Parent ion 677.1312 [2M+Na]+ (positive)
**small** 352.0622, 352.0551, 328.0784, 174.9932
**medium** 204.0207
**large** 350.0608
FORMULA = C13H17N3O3S2
FRAGMENTS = 204.0207 C7H7N3NaOS+
RDBE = 7
SMILES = o1nc(CNS(=O)(=O)CC2(C)CCC2)nc1-c1cccs1
INSTRUMENT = Bruker timsTOF Pro 2
COLLISION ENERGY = 40 eV
CCS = 247.4
